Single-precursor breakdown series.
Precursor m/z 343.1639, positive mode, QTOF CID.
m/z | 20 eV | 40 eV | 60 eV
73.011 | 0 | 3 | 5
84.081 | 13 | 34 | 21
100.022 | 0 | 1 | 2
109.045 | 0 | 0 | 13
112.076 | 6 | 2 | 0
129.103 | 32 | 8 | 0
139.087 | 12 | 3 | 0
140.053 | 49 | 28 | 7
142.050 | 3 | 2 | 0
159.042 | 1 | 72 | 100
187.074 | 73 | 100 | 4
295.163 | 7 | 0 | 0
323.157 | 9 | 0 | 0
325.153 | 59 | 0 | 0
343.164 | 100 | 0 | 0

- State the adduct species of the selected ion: [M+H]+
- Interpreted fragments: 325.153 C17H20F3N2O+; 187.074 C10H10F3+; 129.103 C6H13N2O+; 109.045 C7H6F+; 84.081 C5H10N+
- Candidate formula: C17H21F3N2O2
- Enter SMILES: CC(C)(C(=O)NC1CCCCNC1=O)c1cccc(C(F)(F)F)c1
- What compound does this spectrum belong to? 2-methyl-N-(2-oxoazepan-3-yl)-2-[3-(trifluoromethyl)phenyl]propanamide
